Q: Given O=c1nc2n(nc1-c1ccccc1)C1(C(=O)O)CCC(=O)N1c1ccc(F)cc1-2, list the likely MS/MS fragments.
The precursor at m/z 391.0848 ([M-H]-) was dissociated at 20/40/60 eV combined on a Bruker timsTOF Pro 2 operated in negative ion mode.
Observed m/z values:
mz,intensity
216.0582,100
347.0949,62
244.0531,53
135.0365,49
291.0940,36
294.0686,30
210.0729,13
266.0738,11
189.0466,6
162.0370,6
191.0267,6
263.0996,5
229.0423,5
203.0261,4
261.0838,4
238.0663,4
Ion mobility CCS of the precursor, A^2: 253.8
